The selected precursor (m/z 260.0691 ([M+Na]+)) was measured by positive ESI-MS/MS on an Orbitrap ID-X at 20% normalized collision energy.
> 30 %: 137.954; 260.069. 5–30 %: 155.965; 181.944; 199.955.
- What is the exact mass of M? 237.0801
- What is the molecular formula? C12H12FNO3
